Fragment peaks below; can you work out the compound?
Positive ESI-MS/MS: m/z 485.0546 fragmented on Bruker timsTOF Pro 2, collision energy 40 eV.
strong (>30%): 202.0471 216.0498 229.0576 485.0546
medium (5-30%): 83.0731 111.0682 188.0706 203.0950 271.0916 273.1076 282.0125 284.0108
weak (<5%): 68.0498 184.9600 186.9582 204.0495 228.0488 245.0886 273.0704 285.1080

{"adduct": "[M+H]+", "formula": "C18H16BrF3N6O2", "rdbe": "12", "smiles": "O=C(COc1ccc(Br)cc1)N1CCN(c2cc(C(F)(F)F)nc3ncnn23)CC1"}
